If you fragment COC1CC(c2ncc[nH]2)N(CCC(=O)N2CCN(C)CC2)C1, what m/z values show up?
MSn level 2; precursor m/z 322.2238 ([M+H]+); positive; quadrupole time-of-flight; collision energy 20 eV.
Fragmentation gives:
322.2243 / 46,
254.1871 / 9,
222.1607 / 100,
180.1137 / 2,
168.1136 / 9
Collision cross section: 179.1
